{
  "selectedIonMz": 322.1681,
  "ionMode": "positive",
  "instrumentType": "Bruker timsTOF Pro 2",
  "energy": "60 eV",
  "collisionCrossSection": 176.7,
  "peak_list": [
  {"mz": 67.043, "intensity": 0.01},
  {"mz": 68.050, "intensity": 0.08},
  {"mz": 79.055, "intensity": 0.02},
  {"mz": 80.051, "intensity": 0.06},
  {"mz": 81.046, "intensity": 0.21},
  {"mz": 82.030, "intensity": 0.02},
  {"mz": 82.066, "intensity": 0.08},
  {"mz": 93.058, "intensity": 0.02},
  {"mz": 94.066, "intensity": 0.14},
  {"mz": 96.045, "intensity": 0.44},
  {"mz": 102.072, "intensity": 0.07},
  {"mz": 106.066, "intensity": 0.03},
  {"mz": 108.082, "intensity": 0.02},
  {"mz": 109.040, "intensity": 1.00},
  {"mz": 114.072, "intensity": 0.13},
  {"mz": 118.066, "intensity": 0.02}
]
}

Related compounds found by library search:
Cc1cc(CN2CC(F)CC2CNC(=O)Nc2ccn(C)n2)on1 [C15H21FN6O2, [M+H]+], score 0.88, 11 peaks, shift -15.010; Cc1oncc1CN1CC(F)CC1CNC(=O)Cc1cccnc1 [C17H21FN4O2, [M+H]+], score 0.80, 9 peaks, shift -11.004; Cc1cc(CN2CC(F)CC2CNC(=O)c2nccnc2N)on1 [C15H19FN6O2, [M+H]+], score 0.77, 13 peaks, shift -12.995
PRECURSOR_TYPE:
[M+H]+
Formula:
C15H20FN5O2
What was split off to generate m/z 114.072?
C9H12N4O2
Calc. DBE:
8
Inferred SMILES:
Cc1cc(CN2CC(F)CC2CNC(=O)c2c[nH]c(C)n2)on1
